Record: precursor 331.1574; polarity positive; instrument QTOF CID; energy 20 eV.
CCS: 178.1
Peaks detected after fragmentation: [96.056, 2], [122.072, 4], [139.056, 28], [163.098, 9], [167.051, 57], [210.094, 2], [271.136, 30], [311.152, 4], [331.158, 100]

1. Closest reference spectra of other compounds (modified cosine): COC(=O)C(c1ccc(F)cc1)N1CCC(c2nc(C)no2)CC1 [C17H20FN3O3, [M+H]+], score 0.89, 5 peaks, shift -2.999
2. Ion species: [M+H]+
3. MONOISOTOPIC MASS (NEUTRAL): 330.1492
4. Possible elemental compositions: C14H28F2O2S2 (+0.7 ppm), C17H19FN4O2 (+2.8 ppm), C9H24ClFN8S (-4.8 ppm), C20H18N4O (+6.2 ppm); 50 CHNOPSFCl formulas within 10 ppm
5. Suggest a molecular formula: C17H19FN4O2
6. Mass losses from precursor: FH (hydrogen fluoride) to 311.152
7. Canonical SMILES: COC(=O)C(c1ccc(F)cc1)N1CCN(c2cnccn2)CC1
